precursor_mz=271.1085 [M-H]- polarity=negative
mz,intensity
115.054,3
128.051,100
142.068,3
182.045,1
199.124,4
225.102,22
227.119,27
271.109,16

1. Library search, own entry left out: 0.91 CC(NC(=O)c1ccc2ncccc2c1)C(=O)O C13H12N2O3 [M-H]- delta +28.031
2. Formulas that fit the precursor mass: C13H18F2N2S (-0.4 ppm), C15H16N2O3 (-1.2 ppm), C8H16N8OS (-3.7 ppm), C9H21ClN2O5 (+6.9 ppm), C13H21O4P (-7.2 ppm); 26 CHNOPSFCl formulas within 10 ppm
3. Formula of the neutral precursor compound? C15H16N2O3
4. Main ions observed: 227.119 C14H15N2O-; 225.102 C14H13N2O-; 199.124 C13H15N2-; 128.051 C9H6N-
5. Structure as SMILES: CCCN(CC(=O)O)C(=O)c1cccc2ccncc12
6. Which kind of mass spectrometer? Bruker timsTOF Pro 2
7. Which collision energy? 20 eV
8. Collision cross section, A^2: 167.1
